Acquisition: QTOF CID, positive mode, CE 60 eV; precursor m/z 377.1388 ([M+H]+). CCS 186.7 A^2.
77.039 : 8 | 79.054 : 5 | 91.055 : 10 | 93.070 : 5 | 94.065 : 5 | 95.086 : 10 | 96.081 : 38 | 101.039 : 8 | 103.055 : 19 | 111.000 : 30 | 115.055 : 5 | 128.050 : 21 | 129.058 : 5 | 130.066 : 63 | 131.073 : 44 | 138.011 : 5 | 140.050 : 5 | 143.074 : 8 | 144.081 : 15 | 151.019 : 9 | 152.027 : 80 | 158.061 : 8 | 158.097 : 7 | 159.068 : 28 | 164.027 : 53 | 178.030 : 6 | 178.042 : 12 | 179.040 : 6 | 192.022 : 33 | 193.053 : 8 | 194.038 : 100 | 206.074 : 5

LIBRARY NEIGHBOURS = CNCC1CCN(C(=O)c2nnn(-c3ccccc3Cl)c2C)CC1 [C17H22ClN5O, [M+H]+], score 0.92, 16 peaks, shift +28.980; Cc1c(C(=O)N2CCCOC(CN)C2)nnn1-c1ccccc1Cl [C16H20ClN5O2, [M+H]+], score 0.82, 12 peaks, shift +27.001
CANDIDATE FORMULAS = C18H21ClN4O3 (+3.5 ppm), C13H27ClF2N4S2 (-4.9 ppm), C10H25ClN6O5S (+5.2 ppm); 125 CHNOPSFCl formulas within 10 ppm
FORMULA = C18H21ClN4O3
FRAGMENTS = 111.000 C6H4Cl+; 96.081 C6H10N+; 95.086 C7H11+
DIAGNOSTIC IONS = 77.039 = phenyl
SMILES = Cc1c(C(=O)N2CCCC(CCC(=O)O)C2)nnn1-c1ccccc1Cl
